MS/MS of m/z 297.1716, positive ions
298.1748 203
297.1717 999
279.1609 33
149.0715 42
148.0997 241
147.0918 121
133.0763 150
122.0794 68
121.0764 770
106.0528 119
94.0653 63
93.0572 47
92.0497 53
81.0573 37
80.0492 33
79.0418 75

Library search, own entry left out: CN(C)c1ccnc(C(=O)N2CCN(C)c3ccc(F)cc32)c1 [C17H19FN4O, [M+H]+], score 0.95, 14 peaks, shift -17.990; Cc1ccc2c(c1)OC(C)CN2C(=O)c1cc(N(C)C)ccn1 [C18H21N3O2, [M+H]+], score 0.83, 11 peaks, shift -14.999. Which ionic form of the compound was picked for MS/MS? [M+H]+. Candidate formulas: C17H20N4O (+2.1 ppm), C11H22F2N4O3 (-5.7 ppm), C13H26ClFN2O2 (-8.0 ppm); 20 CHNOPSFCl formulas within 10 ppm. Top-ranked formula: C17H20N4O. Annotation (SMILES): CN(C)c1ccnc(C(=O)N2CCN(C)c3ccccc32)c1. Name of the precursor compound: N,N-dimethyl-2-(4-methyl-1,2,3,4-tetrahydroquinoxaline-1-carbonyl)pyridin-4-amine. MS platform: Bruker timsTOF Pro 2. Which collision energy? stepped 20/40/60 eV. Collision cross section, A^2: 166.6.
